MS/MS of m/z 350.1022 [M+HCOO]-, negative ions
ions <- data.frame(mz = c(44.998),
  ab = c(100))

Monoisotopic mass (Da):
305.1043
What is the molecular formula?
C14H16ClN5O
Candidate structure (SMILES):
O=C(NCc1ccc(Cl)cc1)N1CC(Cn2ccnn2)C1
MS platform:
Orbitrap ID-X
Which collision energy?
NCE 60%
